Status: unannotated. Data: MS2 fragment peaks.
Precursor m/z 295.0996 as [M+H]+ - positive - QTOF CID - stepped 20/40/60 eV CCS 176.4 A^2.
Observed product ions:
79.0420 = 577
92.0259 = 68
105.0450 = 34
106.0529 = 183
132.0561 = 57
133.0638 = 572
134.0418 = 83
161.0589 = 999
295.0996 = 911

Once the [M+H]+ adduct is accounted for, M = 295.0996 - 1.0073 = 294.0923 Da.
Filtering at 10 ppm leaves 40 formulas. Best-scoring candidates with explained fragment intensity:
C13H12F2N4O2 -1.7 ppm, 100%
C16H11FN4O +2.2 ppm, 100%
C11H11F5N4 +6.6 ppm, 100%
C9H8F2N10 +7.4 ppm, 100%
Fragment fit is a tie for C16H11FN4O and C11H11F5N4. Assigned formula C16H11FN4O (+2.2 ppm, RDBE 13).
My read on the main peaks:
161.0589 C8H7N3O+, loss of C8H5FN
134.0418 C8H5FN+, loss of C8H7N3O
132.0561 C7H6N3+, loss of C9H6FNO
Substructure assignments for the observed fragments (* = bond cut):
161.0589 *Oc1cccc(-n2cncn2)c1
134.0418 *Cc1ccc(C#N)cc1F
Identified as 3-fluoro-4-{[3-(1H-1,2,4-triazol-1-yl)phenoxy]methyl}benzonitrile (C16H11FN4O); SMILES: N#Cc1ccc(COc2cccc(-n3cncn3)c2)c(F)c1
